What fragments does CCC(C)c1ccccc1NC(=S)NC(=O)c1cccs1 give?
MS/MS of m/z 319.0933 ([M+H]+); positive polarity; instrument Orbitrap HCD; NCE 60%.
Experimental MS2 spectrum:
44.013   37 | 85.010   222 | 110.990   1000 | 128.016   154 | 143.073   25 | 144.081   70 | 158.096   78
